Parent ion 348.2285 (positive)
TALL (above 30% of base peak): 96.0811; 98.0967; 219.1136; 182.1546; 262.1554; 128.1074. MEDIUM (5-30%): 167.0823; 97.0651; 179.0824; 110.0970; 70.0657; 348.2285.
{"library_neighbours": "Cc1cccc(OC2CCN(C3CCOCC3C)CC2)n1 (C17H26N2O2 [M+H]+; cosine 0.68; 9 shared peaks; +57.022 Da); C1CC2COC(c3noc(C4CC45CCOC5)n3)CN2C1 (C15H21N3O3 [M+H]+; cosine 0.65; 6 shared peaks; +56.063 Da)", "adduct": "[M+H]+", "formula": "C19H29N3O3", "fragments": "262.1554 C14H20N3O2+; 219.1136 C12H15N2O2+; 182.1546 C11H20NO+; 98.0967 C6H12N+; 96.0811 C6H10N+", "smiles": "c1(OC2CCN(CC3CCOC3C)CC2)ccc(C(=O)N(C)C)cn1", "instrument": "Bruker timsTOF Pro 2", "collision_energy": "40 eV", "ccs": "195.5"}
